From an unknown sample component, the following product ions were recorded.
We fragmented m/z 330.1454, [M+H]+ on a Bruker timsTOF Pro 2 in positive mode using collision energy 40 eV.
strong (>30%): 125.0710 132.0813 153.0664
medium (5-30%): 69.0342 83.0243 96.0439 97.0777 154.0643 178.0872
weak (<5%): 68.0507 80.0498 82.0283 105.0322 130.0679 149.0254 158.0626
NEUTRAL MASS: 329.1376
FORMULA: C17H19N3O4
RDBE: 10
GROUPS: carboxylic acid, amide, benzene ring
SMILES: Cc1noc(CCCC(=O)N2Cc3ccccc3CC2C(=O)O)n1
